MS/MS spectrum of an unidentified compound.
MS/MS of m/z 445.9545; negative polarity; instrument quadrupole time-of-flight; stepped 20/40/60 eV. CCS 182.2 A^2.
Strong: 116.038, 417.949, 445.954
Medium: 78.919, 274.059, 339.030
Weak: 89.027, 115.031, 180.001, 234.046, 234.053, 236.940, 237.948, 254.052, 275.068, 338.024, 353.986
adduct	[M-H]-
neutral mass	446.9612
precursor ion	C14H8BrF3N5O2S-
fragments	237.948 C7H4BrF3N-, 78.919 Br-
diagnostic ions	78.919 = bromide
formula	C14H9BrF3N5O2S
rdbe	11
groups	aniline nitrogen, sulfonamide, benzene ring, trifluoromethyl, aryl bromide
smiles	O=S(=O)(Nc1ccc(Br)c(C(F)(F)F)c1)c1cccc(-n2cnnn2)c1
